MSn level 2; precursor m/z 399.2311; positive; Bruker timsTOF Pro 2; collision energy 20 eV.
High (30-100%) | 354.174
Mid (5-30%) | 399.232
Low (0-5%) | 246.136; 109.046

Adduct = [M+H]+
Formula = C21H27FN6O
Smiles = Cc1nn(C)c(C)c1-c1cc(C(=O)N(CCN(C)C)Cc2ccc(F)cc2)[nH]n1
